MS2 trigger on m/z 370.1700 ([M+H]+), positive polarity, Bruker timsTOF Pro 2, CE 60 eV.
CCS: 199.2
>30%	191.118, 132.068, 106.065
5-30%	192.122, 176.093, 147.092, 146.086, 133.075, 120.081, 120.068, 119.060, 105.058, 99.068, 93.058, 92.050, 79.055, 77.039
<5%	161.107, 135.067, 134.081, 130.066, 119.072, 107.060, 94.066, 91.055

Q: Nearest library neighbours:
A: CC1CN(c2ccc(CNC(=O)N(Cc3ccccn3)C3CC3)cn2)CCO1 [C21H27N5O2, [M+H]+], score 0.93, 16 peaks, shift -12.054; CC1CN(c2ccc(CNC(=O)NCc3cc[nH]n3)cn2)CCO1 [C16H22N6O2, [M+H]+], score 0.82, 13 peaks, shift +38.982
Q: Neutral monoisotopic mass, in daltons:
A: 369.1623
Q: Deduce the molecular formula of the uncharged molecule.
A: C19H23N5OS
Q: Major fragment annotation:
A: 191.118 C11H15N2O+, 133.075 C8H9N2+, 132.068 C8H8N2+
Q: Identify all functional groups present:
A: pyridine; morpholine; thiophene; pyrimidine
Q: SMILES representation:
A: Cc1nc(NCc2ccc(N3CCOC(C)C3)nc2)c2c(C)csc2n1
